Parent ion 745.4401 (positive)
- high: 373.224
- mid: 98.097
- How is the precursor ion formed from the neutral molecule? [2M+H]+
- Candidate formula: C20H28N4O3
- Write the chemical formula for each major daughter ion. 373.224 C20H29N4O3+, 98.097 C6H12N+
- Present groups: amide; lactam; tertiary amine; benzene ring; piperidine
- SMILES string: Cc1ccc(NC(=O)C2(C)CCNC2=O)cc1NC(=O)CN1CCCCC1
- Instrument: Bruker timsTOF Pro 2
- CE: 20/40/60 eV combined
- Collision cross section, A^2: 272.8
